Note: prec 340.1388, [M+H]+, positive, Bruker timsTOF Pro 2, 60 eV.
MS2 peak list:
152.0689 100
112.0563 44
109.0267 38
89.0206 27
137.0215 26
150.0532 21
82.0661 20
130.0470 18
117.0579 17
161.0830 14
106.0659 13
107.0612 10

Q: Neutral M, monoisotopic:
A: 339.1307
Q: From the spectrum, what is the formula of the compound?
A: C15H16F3N5O
Q: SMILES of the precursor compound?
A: O=C(Nc1c[nH]nc1-c1ccccn1)C1CN(C)CC1C(F)(F)F
Q: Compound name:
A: (3S,4S)-1-methyl-N-[3-(pyridin-2-yl)-1H-pyrazol-4-yl]-4-(trifluoromethyl)pyrrolidine-3-carboxamide
